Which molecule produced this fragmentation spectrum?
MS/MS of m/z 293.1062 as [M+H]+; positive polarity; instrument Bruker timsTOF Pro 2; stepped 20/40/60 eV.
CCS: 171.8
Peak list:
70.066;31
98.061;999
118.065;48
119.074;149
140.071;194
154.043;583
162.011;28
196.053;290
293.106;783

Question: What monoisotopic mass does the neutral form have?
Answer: 292.0979
Question: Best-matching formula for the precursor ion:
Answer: C15H18ClN2O2+
Question: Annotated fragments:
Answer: 196.053 C10H11ClNO+; 154.043 C8H9ClN+; 98.061 C5H8NO+
Question: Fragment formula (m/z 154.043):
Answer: C8H9ClN+
Question: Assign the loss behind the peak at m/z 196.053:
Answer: C5H7NO
Question: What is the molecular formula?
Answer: C15H17ClN2O2
Question: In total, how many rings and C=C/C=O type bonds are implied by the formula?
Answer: 8
Question: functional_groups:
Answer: amide, lactam, benzene ring, aryl chloride
Question: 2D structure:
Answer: O=C1CCCC(CC(=O)N2CCc3ccc(Cl)cc32)N1
